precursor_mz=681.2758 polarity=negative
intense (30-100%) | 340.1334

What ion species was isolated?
[2M-H]-
Proposed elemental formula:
C15H23N3O4S
What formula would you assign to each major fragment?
340.1334 C15H22N3O4S-
MS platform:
Bruker timsTOF Pro 2
Energy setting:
20 eV
CCS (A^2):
258.7
